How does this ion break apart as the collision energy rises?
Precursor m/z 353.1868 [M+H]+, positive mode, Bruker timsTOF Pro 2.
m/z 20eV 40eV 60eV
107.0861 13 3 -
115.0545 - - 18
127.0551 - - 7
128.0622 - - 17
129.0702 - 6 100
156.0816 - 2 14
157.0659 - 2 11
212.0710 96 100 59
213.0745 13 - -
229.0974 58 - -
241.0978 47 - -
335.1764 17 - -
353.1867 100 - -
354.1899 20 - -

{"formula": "C21H24N2O3", "smiles": "O=c1[nH]c(C)c(-c2ccccc2)cc1C(=O)NCCC1CC2CCC1O2", "name": "6-methyl-N-(2-{7-oxabicyclo[2.2.1]heptan-2-yl}ethyl)-2-oxo-5-phenyl-1,2-dihydropyridine-3-carboxamide"}
